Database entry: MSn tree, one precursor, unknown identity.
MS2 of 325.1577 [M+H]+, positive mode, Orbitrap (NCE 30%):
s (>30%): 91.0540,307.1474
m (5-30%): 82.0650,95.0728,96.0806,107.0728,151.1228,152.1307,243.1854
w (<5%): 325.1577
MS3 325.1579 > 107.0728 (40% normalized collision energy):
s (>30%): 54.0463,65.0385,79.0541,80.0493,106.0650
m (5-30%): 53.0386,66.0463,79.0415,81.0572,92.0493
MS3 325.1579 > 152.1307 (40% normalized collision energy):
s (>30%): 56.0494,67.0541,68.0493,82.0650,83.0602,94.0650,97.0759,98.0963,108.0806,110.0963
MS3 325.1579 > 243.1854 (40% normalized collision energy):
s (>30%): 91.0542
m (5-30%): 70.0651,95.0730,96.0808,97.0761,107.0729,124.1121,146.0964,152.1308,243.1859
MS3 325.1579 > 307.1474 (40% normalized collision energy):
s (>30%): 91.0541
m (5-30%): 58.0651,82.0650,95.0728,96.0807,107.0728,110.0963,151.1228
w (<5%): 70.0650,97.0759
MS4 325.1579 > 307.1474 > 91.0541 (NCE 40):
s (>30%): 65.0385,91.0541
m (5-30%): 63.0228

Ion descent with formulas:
C16H25N2O3S+ -(C9H16NO3S)-> C7H9N+
C16H25N2O3S+ -(C7H9O3S)-> C9H16N2+
C16H25N2O3S+ -(H2O)-> C16H23N2O2S+ -(C9H16N2O2S)-> C7H7+
Q: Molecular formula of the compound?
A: C16H24N2O3S
Q: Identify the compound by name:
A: 1-cyclopropyl-2-(4-phenylmethanesulfonylpiperazin-1-yl)ethan-1-ol
Q: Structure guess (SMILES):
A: O=S(=O)(Cc1ccccc1)N1CCN(CC(O)C2CC2)CC1
